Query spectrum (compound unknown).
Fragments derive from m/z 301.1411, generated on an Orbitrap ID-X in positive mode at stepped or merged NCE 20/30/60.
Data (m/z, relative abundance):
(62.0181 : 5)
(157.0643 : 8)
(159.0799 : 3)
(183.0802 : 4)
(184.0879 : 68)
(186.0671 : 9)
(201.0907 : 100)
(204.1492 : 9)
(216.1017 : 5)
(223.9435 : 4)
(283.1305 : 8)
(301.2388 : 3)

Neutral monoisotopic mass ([M+H]+): 301.1411 - 1.0073 = 300.1338 Da
5 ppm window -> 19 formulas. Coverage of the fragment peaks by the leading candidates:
C14H16N6O2 +1.2 ppm, 92%
C11H17FN6O3 -2.6 ppm, 92%
C12H21N4O3P -4.3 ppm, 92%
Parsimony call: C14H16N6O2 (+1.2 ppm, RDBE 10) beats C11H17FN6O3, which covers the fragments equally but needs more heteroatom kinds.
Taking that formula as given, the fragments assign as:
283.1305 C14H15N6O+, loss of water (H2O)
216.1017 C13H14NO2+, loss of CH3N5
201.0907 C13H13O2+, loss of CH4N6
183.0802 C13H11O+, loss of CH6N6O
157.0643 C11H9O+, loss of C3H8N6O
Substructure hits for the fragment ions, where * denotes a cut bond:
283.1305 *C(C)c1ccc(-c2ccc(CNn3nnnc3N)o2)cc1
216.1017 *NCc1ccc(-c2ccc(C(C)O)cc2)o1
201.0907 *Cc1ccc(-c2ccc(C(C)O)cc2)o1
183.0802 *Cc1ccc(-c2ccc(C(*)C)cc2)o1
Everything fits CC(O)c1ccc(-c2ccc(CNn3nnnc3N)o2)cc1, a C14H16N6O2 molecule.
